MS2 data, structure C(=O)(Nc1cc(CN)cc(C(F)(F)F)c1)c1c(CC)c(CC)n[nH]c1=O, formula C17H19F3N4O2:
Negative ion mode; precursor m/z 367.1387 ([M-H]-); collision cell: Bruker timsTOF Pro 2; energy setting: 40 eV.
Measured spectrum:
#;Peak m/z;norm. int. [%]
1;123.056;10
2;135.068;5
3;136.064;15
4;149.072;13
5;151.088;100
6;160.038;13
7;177.067;5
8;186.017;16
9;189.065;94
10;215.042;2
11;367.138;11
